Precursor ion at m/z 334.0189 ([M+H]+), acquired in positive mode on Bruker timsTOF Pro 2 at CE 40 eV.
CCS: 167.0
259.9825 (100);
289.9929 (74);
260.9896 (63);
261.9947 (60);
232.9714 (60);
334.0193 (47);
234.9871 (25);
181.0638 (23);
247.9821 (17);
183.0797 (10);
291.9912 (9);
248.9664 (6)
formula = C14H12BrN3O2
fragments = 289.9929 C12H9BrN3O+, 259.9825 C11H7BrN3+, 232.9714 C10H6BrN2+
name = 8-bromo-4-(3,4-dihydroxypyrrolidin-1-yl)quinoline-3-carbonitrile
smiles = c1(Br)cccc2c(N3CC(O)C(O)C3)c(C#N)cnc12
